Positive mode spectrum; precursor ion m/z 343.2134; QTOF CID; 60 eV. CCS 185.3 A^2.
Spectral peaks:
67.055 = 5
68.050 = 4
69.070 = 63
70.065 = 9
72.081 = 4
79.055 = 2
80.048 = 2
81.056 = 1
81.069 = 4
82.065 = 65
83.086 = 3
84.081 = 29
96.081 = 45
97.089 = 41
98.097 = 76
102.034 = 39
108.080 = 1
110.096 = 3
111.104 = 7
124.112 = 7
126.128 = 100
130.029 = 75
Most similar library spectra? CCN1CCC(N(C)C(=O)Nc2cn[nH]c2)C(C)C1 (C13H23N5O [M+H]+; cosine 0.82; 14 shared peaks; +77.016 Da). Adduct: [M+H]+. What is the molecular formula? C19H26N4O2. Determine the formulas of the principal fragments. 130.029 C8H4NO+, 126.128 C8H16N+, 102.034 C7H4N+, 98.097 C6H12N+, 97.089 C6H11N+, 96.081 C6H10N+, 82.065 C5H8N+, 69.070 C5H9+. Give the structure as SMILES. CCN1CCC(N(C)C(=O)CNC(=O)c2ccc(C#N)cc2)C(C)C1. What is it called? 2-[(4-cyanophenyl)formamido]-N-(1-ethyl-3-methylpiperidin-4-yl)-N-methylacetamide.
